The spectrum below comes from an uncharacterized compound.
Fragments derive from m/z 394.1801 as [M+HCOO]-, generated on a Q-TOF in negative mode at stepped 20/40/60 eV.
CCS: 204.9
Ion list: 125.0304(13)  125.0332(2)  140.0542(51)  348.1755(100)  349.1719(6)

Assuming [M+HCOO]-, what neutral mass results? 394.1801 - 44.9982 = 349.1819 Da.
Even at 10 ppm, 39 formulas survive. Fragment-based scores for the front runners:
C10H23N9O5 -0.9 ppm, 100%
C18H27N3O2S -1.4 ppm, 99%
C16H21F2N7 -2.2 ppm, 100%
C11H27N9S2 -3.4 ppm, 100%
Tie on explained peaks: C18H27N3O2S vs C10H23N9O5. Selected C18H27N3O2S at -1.4 ppm, RDBE 7.
Annotated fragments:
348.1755 C18H26N3O2S-, loss of formic acid from the adduct (CH2O2)
140.0542 C7H10NS-, loss of C12H18N2O4
125.0304 C6H7NS-, loss of C13H21N2O4
The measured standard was N-[(4-tert-butyl-1,3-thiazol-2-yl)methyl]-1-cyclopropanecarbonylpiperidine-3-carboxamide (C18H27N3O2S), SMILES CC(C)(C)c1csc(CNC(=O)C2CCCN(C(=O)C3CC3)C2)n1.
